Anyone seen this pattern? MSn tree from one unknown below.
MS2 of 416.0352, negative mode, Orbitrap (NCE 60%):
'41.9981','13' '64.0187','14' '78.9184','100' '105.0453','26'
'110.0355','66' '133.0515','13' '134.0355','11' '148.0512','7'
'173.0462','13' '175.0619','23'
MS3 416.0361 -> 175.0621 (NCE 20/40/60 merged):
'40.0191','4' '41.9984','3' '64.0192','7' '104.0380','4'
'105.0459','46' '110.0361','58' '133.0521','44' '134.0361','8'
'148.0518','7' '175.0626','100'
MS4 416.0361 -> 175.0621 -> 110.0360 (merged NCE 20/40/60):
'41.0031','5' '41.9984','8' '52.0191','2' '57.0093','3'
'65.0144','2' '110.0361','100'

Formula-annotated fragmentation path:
C17H15BrN5O3- -(C9H8BrNO2)-> C8H7N4O-
Ion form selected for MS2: [M-H]-. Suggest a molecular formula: C17H16BrN5O3. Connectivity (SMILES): Cc1c(C(=O)NCC(O)c2cccc(Br)c2)cnn1-c1ccc(=O)[nH]n1.
